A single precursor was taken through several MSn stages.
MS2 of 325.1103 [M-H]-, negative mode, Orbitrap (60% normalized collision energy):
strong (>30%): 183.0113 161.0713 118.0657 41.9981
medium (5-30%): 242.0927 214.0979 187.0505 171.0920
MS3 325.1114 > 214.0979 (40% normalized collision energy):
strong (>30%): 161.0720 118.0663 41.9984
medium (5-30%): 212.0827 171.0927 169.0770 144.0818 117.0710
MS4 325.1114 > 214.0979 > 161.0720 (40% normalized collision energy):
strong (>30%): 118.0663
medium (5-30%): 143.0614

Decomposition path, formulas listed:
C14H15F2N4O3- -(C2H3F2NO2)-> C12H12N3O- -(C3H3N)-> C9H9N2O-
FORMULA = C14H16F2N4O3
SMILES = NC(CC(F)F)C(=O)Nc1ccc(C2CC(=O)NC(=O)N2)cc1
